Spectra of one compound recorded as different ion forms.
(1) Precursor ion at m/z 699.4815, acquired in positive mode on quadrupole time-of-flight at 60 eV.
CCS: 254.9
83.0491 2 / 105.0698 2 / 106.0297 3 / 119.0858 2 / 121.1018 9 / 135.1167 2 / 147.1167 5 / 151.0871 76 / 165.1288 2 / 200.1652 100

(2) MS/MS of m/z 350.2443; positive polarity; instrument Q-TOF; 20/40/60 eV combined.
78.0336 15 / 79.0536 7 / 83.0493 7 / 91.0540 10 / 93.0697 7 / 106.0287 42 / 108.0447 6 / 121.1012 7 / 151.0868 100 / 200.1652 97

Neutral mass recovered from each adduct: 349.2371 from 699.4815 as [2M+H]+; 349.2370 from 350.2443 as [M+H]+.
1. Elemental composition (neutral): C19H31N3O3
2. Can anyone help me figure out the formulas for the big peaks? from the [2M+H]+ precursor, 200.1652 C11H22NO2+; 151.0871 C8H11N2O+; 147.1167 C11H15+; 121.1018 C9H13+
3. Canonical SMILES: CN(C)C(=O)c1ccc(CNC(C2CCOCC2)C2(CO)CCC2)[nH]1
